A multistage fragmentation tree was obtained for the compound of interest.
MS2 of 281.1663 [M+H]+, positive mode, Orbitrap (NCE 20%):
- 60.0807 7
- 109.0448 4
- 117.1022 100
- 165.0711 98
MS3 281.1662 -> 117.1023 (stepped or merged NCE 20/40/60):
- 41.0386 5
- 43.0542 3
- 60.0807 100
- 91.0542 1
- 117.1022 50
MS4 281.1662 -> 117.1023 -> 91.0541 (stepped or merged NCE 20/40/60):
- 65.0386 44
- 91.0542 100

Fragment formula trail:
C15H22FN2O2+ -(C10H9FO)-> C5H13N2O+
Question: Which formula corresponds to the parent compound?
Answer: C15H21FN2O2
Question: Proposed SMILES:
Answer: CC(C)NC(=O)CNC1CCCOc2ccc(F)cc21
